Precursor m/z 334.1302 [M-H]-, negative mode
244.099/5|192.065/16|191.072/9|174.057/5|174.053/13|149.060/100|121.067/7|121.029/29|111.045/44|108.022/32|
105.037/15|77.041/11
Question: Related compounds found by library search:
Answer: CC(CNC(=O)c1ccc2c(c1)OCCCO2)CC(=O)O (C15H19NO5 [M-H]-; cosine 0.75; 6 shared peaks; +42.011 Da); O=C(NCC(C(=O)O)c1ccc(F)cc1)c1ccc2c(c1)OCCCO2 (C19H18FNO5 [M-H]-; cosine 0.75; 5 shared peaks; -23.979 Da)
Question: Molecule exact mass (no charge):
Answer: 335.1369
Question: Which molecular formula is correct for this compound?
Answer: C17H21NO6
Question: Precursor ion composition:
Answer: C17H20NO6-
Question: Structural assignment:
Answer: OC(=O)CC1(NC(=O)c2ccc3c(c2)OCCCO3)CCOCC1
Question: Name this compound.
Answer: 2-[4-(3,4-dihydro-2H-1,5-benzodioxepine-7-amido)oxan-4-yl]acetic acid
Question: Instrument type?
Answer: Bruker timsTOF Pro 2
Question: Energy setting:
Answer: 60 eV
Question: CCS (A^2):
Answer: 186.4
